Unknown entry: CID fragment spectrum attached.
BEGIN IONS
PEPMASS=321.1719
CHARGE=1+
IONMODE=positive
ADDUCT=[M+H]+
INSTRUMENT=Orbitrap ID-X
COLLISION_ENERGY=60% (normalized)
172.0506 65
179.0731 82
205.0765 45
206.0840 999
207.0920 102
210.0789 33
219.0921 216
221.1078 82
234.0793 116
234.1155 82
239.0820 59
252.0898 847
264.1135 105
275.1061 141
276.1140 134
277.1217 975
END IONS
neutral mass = 320.1637
precursor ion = C19H21N4O+
formula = C19H20N4O
rdbe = 12
class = Phenylbenzimidazoles
smiles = CN(C)Cc1ccc(-c2nc3cccc4c3n2CCNC4=O)cc1
